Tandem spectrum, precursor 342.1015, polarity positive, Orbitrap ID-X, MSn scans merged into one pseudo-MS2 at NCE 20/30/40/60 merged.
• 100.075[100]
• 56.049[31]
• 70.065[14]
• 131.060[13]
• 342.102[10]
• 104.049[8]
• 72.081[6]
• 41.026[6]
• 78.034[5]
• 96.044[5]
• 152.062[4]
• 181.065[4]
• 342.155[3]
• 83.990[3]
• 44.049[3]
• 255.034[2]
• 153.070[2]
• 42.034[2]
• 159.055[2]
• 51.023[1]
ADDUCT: [M+H]+
CANDIDATE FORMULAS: C7H19Cl2F2N7O2 (-0.9 ppm), C16H15N5O2S (-1.2 ppm), C11H21ClF4NO2P (+2.2 ppm), C16H12F5N3 (-2.7 ppm), C10H21Cl2N7S (-4.1 ppm); 38 CHNOPSFCl formulas within 5 ppm
FORMULA: C16H15N5O2S
FRAGMENTS: 100.075 C5H10NO+, 72.081 C4H10N+, 70.065 C4H8N+, 56.049 C3H6N+, 41.026 C2H3N+
SMILES: c1ccc2oc(-c3nn4c(CN5CCOCC5)nnc4s3)cc2c1
